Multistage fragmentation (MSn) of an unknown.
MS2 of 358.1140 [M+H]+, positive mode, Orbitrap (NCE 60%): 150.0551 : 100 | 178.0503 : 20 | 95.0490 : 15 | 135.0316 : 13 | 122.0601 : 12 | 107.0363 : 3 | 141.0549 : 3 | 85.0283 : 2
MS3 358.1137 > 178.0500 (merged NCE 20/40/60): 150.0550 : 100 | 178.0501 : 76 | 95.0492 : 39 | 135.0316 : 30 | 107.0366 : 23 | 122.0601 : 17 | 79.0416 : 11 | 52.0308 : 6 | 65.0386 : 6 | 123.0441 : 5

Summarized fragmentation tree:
C15H20NO9+ -(C6H12O6)-> C9H8NO3+
Chemical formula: C15H19NO9
Chemical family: Carbohydrates and carbohydrate conjugates
Which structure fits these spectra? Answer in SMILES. COc1ccc2c(c1)OC(OC1OC(CO)C(O)C(O)C1O)C(=O)N2
What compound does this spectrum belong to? (2S,3R,4S,5S,6R)-2-[[(2R)-3-hydroxy-7-methoxy-2H-1,4-benzoxazin-2-yl]oxy]-6-(hydroxymethyl)oxane-3,4,5-triol
